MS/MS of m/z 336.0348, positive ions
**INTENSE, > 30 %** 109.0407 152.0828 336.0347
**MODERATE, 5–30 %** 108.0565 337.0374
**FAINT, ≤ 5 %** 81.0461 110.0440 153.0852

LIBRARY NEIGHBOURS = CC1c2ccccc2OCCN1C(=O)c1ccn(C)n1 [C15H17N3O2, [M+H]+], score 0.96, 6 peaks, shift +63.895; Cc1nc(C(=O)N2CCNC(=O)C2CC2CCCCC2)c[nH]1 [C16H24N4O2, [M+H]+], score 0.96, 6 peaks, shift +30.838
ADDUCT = [M+H]+
FORMULA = C14H14BrN3O2
FRAGMENTS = 152.0828 C7H10N3O+; 109.0407 C5H5N2O+; 108.0565 C5H6N3+; 81.0461 C4H5N2+
SMILES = Cn1cnc(C(=O)N2CCOc3ccc(Br)cc3C2)c1
INSTRUMENT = Bruker timsTOF Pro 2
COLLISION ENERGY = 20/40/60 eV combined
CCS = 167.2
